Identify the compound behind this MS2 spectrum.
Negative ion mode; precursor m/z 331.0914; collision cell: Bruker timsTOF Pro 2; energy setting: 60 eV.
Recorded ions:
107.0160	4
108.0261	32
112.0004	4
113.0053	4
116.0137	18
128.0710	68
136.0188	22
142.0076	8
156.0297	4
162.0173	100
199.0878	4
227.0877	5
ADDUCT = [M-H]-
FORMULA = C14H15F3N2O4
SMILES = C(=O)(O)C1CCN(C(=O)Cn2cccc(C(F)(F)F)c2=O)CC1
